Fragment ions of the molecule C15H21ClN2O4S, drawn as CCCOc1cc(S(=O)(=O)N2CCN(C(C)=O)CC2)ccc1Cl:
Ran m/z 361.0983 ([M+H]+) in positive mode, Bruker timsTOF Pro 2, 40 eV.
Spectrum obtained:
strong (>30%): 85.0762 [C4H9N2+] 126.9950 [C6H4ClO+] 142.9901 190.9571 [C6H4ClO3S+]
medium (5-30%): 86.0839 [C4H10N2+] 98.9999 [C5H4Cl+] 149.0385 155.0012 233.0045 319.0879 [C13H20ClN2O3S+]
CCS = 188.1
